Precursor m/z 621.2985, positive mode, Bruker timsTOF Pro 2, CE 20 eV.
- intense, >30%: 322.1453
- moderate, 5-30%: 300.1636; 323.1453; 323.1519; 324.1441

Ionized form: [2M+Na]+. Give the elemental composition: C15H25NO3S.
